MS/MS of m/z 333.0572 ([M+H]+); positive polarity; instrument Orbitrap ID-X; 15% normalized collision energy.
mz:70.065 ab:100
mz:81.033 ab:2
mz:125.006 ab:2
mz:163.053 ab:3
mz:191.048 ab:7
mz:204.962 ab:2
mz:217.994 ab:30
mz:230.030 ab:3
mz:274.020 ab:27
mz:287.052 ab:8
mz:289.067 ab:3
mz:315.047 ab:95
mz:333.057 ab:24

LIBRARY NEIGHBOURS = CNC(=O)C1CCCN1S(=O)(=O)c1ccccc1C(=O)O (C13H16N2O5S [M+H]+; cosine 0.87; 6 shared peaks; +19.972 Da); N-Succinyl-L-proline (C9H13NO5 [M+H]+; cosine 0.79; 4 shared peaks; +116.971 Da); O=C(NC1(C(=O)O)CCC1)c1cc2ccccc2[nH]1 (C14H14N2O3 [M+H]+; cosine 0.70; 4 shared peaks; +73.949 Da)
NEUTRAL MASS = 332.0501
FORMULA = C12H16N2O5S2
DIAGNOSTIC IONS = 70.065 = pyrrolinium (proline/pyrrolidine immonium)
SMILES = CNC(=O)C1CCCN1S(=O)(=O)c1c(C)csc1C(=O)O
